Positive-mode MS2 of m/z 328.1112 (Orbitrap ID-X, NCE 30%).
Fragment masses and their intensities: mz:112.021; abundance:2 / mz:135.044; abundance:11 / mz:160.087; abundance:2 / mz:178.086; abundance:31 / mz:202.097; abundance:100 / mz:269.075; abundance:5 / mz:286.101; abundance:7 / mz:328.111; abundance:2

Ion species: [M+H]+
Neutral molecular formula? C17H17N3O2S
What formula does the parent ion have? C17H18N3O2S+
Annotate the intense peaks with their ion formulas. 286.101 C15H16N3OS+; 269.075 C15H13N2OS+; 202.097 C11H12N3O+
In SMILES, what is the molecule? c1ccsc1C1CC(c2ccc(NC(C)=O)cc2)=NN1C(C)=O
